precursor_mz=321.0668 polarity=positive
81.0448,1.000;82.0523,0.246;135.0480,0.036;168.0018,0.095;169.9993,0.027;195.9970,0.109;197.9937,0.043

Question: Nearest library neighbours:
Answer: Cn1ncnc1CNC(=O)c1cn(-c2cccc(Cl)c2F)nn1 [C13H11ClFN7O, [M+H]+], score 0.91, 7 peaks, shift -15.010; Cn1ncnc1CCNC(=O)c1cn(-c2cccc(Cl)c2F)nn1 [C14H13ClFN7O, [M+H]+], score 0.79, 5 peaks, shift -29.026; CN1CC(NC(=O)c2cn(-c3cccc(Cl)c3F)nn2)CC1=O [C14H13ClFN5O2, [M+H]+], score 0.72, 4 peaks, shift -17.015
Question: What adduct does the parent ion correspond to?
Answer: [M+H]+
Question: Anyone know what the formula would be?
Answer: C13H10ClFN6O
Question: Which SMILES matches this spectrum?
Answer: O=C(NCc1ncc[nH]1)c1cn(-c2cccc(Cl)c2F)nn1
Question: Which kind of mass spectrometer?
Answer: Bruker timsTOF Pro 2
Question: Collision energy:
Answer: 40 eV
Question: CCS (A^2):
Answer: 177.1
